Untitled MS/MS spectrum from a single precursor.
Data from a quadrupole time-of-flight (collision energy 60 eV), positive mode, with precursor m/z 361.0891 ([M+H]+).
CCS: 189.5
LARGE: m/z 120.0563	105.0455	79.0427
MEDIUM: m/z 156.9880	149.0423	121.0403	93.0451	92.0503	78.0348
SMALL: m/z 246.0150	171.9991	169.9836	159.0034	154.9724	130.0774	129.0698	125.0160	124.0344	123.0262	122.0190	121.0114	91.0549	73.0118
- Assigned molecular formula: C17H17ClN4OS
- Proposed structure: CC(C)Sc1cccc(Cl)c1CNc1nnc(-c2ccncc2)o1
- Known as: N-{[2-chloro-6-(propan-2-ylsulfanyl)phenyl]methyl}-5-(pyridin-4-yl)-1,3,4-oxadiazol-2-amine
